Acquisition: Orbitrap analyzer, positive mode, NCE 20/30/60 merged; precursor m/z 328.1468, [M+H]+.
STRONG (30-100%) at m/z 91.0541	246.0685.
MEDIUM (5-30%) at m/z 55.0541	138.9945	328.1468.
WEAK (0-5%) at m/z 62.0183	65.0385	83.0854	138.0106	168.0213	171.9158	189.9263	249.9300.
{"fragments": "246.0685 C14H13ClNO+, 138.9945 C7H4ClO+, 91.0541 C7H7+", "formula": "C20H22ClNO", "rdbe": "10", "name": "FPS-ZM1", "smiles": "O=C(c1ccc(Cl)cc1)N(Cc1ccccc1)C1CCCCC1"}
